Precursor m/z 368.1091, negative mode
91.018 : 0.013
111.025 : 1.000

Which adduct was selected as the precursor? [M+HCOO]-. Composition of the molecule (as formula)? C15H18FN3O2S. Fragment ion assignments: 111.025 C6H4FO-. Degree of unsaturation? 8. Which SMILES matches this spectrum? Cc1ncc(CNC(=O)NCC(C)Oc2ccccc2F)s1. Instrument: Bruker timsTOF Pro 2. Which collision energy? 60 eV. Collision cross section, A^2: 190.4.
